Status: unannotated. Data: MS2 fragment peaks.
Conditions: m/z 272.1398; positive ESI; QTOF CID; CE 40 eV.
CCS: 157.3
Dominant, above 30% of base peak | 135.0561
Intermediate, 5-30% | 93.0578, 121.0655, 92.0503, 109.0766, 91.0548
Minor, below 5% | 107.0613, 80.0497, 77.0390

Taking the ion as [M+H]+, the neutral mass is 272.1398 - 1.0073 = 271.1325 Da.
Accurate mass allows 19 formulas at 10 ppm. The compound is C15H17N3O2 (+1.6 ppm, 9 rings plus double bonds).
Diagnostic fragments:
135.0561 C7H7N2O+, loss of C8H11NO
121.0655 C8H9O+, loss of C7H9N3O
109.0766 C6H9N2+, loss of C9H9NO2
93.0578 C6H7N+, loss of C9H11N2O2
92.0503 C6H6N+, loss of C9H12N2O2
91.0548 C7H7+, loss of C8H11N3O2; benzyl/tropylium
Our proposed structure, c1(OC)cccc(CNC(=O)NCc2cccnc2)c1, matches the formula C15H17N3O2.
